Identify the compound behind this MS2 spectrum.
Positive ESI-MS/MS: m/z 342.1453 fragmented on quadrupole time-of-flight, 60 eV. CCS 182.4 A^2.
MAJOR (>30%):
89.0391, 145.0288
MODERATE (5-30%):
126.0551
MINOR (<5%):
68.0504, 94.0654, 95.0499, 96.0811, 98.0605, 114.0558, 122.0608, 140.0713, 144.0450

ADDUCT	[M+H]+
FORMULA	C18H19N3O4
SMILES	CNC(=O)C1CC(=O)N(C2CN(C(=O)c3cc4ccccc4o3)C2)C1
NAME	1-[1-(1-benzofuran-2-carbonyl)azetidin-3-yl]-N-methyl-5-oxopyrrolidine-3-carboxamide
